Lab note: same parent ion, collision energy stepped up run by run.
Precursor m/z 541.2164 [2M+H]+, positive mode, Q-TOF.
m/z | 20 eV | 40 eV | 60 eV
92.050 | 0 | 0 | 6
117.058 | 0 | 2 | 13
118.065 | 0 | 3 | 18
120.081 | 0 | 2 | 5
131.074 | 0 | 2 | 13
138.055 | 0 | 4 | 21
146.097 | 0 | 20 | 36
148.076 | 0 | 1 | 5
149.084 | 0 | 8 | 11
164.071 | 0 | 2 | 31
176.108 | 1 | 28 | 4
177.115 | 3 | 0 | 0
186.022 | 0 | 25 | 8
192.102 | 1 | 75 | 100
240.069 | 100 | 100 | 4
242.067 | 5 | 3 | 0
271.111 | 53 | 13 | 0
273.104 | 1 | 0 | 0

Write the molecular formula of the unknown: C12H18N2O3S
Structure, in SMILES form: COc1cc(NC2CCC2)ccc1S(=O)(=O)NC
